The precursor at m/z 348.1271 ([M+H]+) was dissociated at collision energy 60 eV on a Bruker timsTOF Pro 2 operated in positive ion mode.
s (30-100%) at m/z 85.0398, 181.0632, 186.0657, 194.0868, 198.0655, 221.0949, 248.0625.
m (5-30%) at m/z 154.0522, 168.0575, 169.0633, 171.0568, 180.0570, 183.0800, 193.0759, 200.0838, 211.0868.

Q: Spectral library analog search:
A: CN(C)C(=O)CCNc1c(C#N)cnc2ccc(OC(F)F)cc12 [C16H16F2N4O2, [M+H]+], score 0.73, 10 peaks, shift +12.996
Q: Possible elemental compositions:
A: C16H15F2N5O2 (+1.3 ppm), C8H20ClF2N9S (-6.0 ppm), C11H26NO7PS (+8.8 ppm); 72 CHNOPSFCl formulas within 10 ppm
Q: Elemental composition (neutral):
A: C16H15F2N5O2
Q: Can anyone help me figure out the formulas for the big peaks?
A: 248.0625 C12H8F2N3O+, 198.0655 C11H8N3O+, 193.0759 C13H9N2+, 85.0398 C3H5N2O+
Q: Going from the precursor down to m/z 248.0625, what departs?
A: C4H8N2O
Q: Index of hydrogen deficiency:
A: 11
Q: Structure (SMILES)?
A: N#Cc1cnc2ccc(OC(F)F)cc2c1N1CCC(NC(N)=O)C1
